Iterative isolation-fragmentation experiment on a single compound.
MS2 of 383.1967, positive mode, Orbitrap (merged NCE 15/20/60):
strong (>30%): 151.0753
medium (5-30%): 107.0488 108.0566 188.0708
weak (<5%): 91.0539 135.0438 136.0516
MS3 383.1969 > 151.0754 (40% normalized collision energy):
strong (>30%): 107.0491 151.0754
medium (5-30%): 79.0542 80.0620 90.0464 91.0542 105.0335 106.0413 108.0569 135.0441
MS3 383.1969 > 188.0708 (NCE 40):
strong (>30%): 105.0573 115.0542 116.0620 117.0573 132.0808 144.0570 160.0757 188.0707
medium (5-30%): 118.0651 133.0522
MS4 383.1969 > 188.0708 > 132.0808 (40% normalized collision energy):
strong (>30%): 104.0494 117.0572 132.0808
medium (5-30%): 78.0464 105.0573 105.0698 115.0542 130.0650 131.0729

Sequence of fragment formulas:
C22H27N2O4+ -(C13H16N2O2)-> C9H11O2+
C22H27N2O4+ -(C11H17NO2)-> C11H10NO2+ -(C2O2)-> C9H10N+
Adduct:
[M+H]+
What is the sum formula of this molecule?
C22H26N2O4
State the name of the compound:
N-[(3,4-dimethoxyphenyl)methyl]-N-ethyl-2-oxo-2,3,4,5-tetrahydro-1H-1-benzazepine-7-carboxamide
Identify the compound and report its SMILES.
CCN(Cc1ccc(OC)c(OC)c1)C(=O)c1ccc2c(c1)CCCC(=O)N2
